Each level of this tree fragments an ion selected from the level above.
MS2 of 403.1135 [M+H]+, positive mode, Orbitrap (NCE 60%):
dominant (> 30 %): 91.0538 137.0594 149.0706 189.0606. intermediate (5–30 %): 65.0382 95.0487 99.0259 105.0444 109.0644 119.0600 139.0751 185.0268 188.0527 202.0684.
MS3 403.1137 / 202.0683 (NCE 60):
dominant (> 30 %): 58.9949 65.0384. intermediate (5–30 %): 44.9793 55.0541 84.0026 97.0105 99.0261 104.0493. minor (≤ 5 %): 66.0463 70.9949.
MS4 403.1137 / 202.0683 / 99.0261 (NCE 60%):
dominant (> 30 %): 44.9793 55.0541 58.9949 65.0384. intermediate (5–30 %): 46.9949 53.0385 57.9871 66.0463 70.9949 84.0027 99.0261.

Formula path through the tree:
C20H23N2O3S2+, minus C8H11NO3S gives C12H12NS+
FORMULA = C20H22N2O3S2
SMILES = COc1ccc(S(=O)(=O)NCCc2sc(-c3ccccc3)nc2C)cc1C
